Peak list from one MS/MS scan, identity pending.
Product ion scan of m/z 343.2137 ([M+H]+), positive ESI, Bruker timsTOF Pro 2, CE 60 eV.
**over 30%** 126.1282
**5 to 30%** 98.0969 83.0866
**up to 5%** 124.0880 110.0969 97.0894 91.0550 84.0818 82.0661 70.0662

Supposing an [M+H]+ ion, M works out to 343.2137 - 1.0073 = 342.2064 Da.
How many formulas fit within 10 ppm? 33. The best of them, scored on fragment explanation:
C12H26N10S +0.5 ppm, 100%
C19H26N4O2 +2.5 ppm, 100%
C14H27ClN8 +5.0 ppm, 100%
Fragment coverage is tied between C19H26N4O2 and C12H26N10S; the assignment is C19H26N4O2 (+2.5 ppm, RDBE 9).
Product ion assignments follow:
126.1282 C8H16N+, loss of C11H11N3O2
98.0969 C6H12N+, loss of C13H15N3O2
97.0894 C6H11N+, loss of C13H16N3O2
91.0550 C7H7+, loss of C12H20N4O2
84.0818 C5H10N+, loss of C14H17N3O2; tetrahydropyridinium (piperidine type)
83.0866 C6H11+, loss of C13H16N4O2
82.0661 C5H8N+, loss of C14H19N3O2
Each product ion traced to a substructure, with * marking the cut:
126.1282 *CCN1CCCCC1C
98.0969 *N1CCCCC1C
97.0894 *N1CCCCC1C
84.0818 *C1CCCCN1*
In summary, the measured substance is CC1CCCCN1CCOc1ccccc1C(=O)Nc1cnn(C)c1, of composition C19H26N4O2.
